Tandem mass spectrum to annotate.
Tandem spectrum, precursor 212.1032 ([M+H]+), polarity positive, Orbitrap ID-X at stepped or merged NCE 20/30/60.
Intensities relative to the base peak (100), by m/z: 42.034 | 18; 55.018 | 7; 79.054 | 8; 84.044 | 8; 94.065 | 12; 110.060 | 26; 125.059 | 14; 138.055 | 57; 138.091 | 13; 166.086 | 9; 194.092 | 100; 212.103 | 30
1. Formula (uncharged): C9H13N3O3
2. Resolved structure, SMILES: Cn1cc(C2OCCCC2C(=O)O)nn1
